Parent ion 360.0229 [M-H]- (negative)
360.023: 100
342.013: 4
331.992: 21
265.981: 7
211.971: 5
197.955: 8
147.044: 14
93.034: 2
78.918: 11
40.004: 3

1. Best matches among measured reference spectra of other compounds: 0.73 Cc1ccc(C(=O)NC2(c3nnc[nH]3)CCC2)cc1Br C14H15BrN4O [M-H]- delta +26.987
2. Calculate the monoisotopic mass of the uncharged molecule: 361.0314
3. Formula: C17H16BrNO3
4. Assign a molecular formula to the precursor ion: C17H15BrNO3-
5. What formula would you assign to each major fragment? 331.992 C15H11BrNO3-, 147.044 C9H7O2-, 78.918 Br-
6. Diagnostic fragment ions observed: 78.918 = bromide
7. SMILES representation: O=C(NCC1(O)CCOc2ccccc21)c1cccc(Br)c1
8. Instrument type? Orbitrap ID-X
9. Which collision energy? NCE 20
